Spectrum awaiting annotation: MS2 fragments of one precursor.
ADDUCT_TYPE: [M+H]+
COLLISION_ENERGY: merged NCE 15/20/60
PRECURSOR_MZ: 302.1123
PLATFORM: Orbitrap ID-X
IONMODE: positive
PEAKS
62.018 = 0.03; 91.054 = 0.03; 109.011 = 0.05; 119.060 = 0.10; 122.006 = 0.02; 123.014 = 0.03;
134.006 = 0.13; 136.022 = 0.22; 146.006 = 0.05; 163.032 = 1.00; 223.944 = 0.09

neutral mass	301.1049
precursor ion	C16H17FN3S+
diagnostic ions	91.054 = benzyl/tropylium
formula	C16H16FN3S
rdbe	10
groups	secondary amine; benzene ring; thiophene; pyrazole; aryl fluoride
smiles	Fc1ccc(CCNCc2cn[nH]c2-c2cccs2)cc1
